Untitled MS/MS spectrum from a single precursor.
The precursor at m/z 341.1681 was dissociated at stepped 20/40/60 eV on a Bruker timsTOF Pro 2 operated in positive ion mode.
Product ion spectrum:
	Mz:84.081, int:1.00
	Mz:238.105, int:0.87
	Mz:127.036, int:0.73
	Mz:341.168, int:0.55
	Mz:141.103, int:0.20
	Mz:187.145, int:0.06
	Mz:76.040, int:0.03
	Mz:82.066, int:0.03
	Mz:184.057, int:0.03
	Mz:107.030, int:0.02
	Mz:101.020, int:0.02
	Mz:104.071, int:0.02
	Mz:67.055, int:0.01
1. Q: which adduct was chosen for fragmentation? [M+H]+
2. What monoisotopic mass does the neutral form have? 340.1598
3. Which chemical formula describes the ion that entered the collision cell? C17H23F2N2O3+
4. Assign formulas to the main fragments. 238.105 C13H14F2NO+; 187.145 C9H19N2O2+; 141.103 C7H13N2O+; 127.036 C7H5F2+; 84.081 C5H10N+
5. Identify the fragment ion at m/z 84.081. C5H10N+
6. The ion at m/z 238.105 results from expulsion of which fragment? C4H9NO2
7. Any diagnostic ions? 84.081 = tetrahydropyridinium (piperidine type)
8. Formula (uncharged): C17H22F2N2O3
9. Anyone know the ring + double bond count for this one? 7
10. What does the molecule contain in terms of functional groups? amide; carbamate; benzene ring; piperidine; aryl fluoride
11. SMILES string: CCOC(=O)N(C)C1CCN(C(=O)Cc2cc(F)ccc2F)CC1
12. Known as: ethyl N-{1-[2-(2,5-difluorophenyl)acetyl]piperidin-4-yl}-N-methylcarbamate
